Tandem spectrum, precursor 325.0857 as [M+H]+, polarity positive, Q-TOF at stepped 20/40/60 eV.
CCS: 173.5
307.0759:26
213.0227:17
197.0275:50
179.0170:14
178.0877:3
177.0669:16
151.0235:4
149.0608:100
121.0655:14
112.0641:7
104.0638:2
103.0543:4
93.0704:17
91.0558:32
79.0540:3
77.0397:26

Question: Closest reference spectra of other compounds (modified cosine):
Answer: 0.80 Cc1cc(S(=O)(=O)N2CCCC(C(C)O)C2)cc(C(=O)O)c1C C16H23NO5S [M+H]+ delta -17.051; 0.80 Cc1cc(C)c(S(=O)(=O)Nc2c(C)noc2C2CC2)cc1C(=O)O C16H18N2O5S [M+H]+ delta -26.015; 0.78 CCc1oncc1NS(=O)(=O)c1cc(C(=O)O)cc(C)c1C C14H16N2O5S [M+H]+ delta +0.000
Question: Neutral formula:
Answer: C14H16N2O5S
Question: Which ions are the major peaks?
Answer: 307.0759 C14H15N2O4S+; 213.0227 C9H9O4S+; 197.0275 C9H9O3S+; 179.0170 C9H7O2S+; 149.0608 C9H9O2+; 93.0704 C7H9+; 91.0558 C7H7+; 77.0397 C6H5+
Question: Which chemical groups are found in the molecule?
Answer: carboxylic acid, sulfonamide, benzene ring
Question: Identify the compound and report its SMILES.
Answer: CCc1oncc1NS(=O)(=O)c1cc(C)c(C)c(C(=O)O)c1
